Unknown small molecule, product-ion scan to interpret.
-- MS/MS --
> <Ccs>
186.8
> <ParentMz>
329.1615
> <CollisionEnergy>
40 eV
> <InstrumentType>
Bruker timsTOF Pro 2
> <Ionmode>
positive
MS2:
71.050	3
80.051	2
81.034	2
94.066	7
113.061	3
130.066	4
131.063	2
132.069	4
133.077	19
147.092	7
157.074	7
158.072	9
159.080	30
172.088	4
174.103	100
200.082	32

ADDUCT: [M+H]+
FORMULA: C17H20N4O3
SMILES: COC(=O)C1CC(NC(=O)c2cc(C)n(-c3cnccn3)c2C)C1
NAME: methyl (1r,3r)-3-[2,5-dimethyl-1-(pyrazin-2-yl)-1H-pyrrole-3-amido]cyclobutane-1-carboxylate
